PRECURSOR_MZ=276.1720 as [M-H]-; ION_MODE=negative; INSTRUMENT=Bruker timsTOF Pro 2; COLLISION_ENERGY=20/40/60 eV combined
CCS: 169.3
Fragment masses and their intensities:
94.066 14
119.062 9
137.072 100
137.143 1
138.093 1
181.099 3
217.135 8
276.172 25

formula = C15H23N3O2
groups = amide
smiles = C(C(N)=O)C1(NC(=O)c2[nH]c(C)cc2C)CCCCC1
name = N-[1-(carbamoylmethyl)cyclohexyl]-3,5-dimethyl-1H-pyrrole-2-carboxamide
